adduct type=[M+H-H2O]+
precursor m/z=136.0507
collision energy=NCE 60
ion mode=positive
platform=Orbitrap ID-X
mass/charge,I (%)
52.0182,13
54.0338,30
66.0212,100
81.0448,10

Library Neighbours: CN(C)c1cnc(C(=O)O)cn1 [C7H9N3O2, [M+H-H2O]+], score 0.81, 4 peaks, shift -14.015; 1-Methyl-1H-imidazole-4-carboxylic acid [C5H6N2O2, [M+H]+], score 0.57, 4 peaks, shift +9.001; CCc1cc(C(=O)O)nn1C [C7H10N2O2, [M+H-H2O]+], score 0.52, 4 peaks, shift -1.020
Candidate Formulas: C6H7N3O2 (+1.1 ppm)
Formula: C6H7N3O2
Groups: carboxylic acid
Smiles: CNc1cnc(C(=O)O)cn1
Name: 5-(methylamino)pyrazine-2-carboxylic acid
